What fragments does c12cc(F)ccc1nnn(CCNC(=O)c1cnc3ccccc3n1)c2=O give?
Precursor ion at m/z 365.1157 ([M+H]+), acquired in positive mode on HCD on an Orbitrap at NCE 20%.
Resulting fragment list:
minor (<5%): [44.0496 [C2H6N+]	131.0605 [C8H7N2+]	139.0192	156.0558 [C9H6N3+]	163.0669	175.0506	182.0616	207.0568	337.1099]
moderate (5-30%): [147.0555	164.0509	294.0677]
major (>30%): [199.0981	200.0821 [C11H10N3O+]]
